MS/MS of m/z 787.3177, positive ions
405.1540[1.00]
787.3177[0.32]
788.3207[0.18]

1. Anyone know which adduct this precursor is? [2M+Na]+
2. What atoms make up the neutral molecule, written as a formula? C20H22N4O4
3. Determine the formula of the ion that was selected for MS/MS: C40H44N8NaO8+
4. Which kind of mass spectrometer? Bruker timsTOF Pro 2
5. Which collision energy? 20 eV
6. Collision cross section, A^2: 262.0
